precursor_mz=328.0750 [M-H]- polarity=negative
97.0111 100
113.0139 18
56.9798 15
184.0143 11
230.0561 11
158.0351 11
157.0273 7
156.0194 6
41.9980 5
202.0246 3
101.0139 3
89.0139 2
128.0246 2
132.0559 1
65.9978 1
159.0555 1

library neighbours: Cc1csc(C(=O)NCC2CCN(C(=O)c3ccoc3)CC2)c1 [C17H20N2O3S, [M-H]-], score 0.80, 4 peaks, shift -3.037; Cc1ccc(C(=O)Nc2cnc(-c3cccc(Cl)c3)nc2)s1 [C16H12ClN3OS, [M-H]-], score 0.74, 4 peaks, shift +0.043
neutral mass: 329.0834
formula: C16H15N3O3S
diagnostic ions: 41.9980 = cyanate
groups: ester, amide, pyridine, thiophene, pyrazole
smiles: c1c(C)csc1C(=O)Nc1ccn2ncc(C(=O)OCC)c2c1
instrument: Orbitrap ID-X
collision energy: 60% (normalized)
